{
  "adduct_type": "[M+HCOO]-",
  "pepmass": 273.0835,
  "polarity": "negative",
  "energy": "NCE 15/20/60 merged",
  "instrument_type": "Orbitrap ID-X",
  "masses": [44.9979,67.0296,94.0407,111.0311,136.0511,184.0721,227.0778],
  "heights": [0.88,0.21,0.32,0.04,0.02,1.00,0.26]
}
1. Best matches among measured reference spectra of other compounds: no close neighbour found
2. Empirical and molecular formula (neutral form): C8H12N4O4
3. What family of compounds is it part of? Organoheterocyclic compounds > Triazines > Triazinones
4. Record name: Decitabine
5. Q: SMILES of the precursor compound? Nc1ncn(C2CC(O)C(CO)O2)c(=O)n1
